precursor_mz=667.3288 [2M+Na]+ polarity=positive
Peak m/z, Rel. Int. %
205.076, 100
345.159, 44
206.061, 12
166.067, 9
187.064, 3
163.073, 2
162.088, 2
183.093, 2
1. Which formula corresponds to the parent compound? C17H23FN2O3
2. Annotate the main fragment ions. 206.061 C11H9FNO2+
3. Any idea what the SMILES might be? CN(C)c1ccc(C(=O)NC2(CC(=O)O)CCCCC2)c(F)c1
4. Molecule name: 2-{1-[4-(dimethylamino)-2-fluorobenzamido]cyclohexyl}acetic acid
5. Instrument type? Bruker timsTOF Pro 2
6. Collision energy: 60 eV
7. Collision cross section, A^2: 258.9
